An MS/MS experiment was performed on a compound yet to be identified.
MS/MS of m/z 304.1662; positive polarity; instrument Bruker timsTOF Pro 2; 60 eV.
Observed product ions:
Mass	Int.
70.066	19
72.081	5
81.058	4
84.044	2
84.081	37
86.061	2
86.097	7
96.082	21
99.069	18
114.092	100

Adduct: [M+H]+
Formula: C16H21N3O3
Smiles: COc1cc(-c2noc(CN3CCOC(C)C3)n2)ccc1C
